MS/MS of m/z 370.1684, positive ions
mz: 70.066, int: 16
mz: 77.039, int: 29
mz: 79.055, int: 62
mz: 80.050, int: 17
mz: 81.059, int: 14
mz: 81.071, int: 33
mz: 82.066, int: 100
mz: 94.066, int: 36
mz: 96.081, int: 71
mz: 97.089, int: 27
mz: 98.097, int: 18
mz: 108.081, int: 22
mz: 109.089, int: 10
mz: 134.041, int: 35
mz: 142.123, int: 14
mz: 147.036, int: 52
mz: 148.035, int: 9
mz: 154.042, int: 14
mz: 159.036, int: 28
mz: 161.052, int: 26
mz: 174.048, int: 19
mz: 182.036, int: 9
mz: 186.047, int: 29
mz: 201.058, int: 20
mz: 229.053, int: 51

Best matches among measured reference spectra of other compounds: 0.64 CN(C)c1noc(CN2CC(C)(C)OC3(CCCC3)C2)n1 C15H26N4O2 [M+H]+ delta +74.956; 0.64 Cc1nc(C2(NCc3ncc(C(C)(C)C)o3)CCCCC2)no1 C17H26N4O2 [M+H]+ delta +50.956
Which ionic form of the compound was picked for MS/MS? [M+H]+
Write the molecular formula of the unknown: C19H20FN5O2
Which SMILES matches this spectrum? CC1(C2CC2)CN(C(=O)Nc2ccn(-c3ccc(C#N)cc3F)n2)CCO1
Which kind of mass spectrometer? Bruker timsTOF Pro 2
Which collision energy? 60 eV
Collision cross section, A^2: 196.3
